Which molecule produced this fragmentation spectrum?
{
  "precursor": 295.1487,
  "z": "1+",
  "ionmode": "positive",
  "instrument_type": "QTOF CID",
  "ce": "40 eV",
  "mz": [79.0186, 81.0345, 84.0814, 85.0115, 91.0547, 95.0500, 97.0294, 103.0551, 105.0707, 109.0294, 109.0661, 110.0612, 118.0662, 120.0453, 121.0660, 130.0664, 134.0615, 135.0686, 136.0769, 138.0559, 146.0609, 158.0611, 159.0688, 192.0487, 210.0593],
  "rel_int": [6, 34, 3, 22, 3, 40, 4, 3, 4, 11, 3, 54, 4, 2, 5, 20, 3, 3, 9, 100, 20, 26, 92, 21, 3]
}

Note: [M+H]+ assumed; M = 295.1487 - 1.0073 = 294.1414 Da.
Of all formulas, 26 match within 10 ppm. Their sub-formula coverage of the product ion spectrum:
C10H17F3N6O -0.6 ppm, 56%
C15H22N2O2S +4.2 ppm, 100%
C12H18N6O3 -8.9 ppm, 91%
C8H19FN8OS +9.4 ppm, 95%
On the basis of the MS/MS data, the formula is C15H22N2O2S (+4.2 ppm; 6 rings and double bonds).
Main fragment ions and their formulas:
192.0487 C10H10NOS+, loss of C5H13NO
159.0688 C10H9NO+, loss of C5H14NOS
158.0611 C10H8NO+, loss of C5H15NOS
146.0609 C9H8NO+, loss of C6H15NOS
138.0559 C7H8NO2+, loss of C8H15NS
130.0664 C9H8N+, loss of C6H15NO2S
110.0612 C6H8NO+, loss of C9H15NOS
85.0115 C4H5S+, loss of C11H18N2O2
81.0345 C5H5O+, loss of C10H18N2OS
Confirmed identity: 5-[(piperidin-1-yl)methyl]-N-[(thietan-3-yl)methyl]furan-2-carboxamide, C15H22N2O2S, O=C(NCC1CSC1)c1ccc(CN2CCCCC2)o1
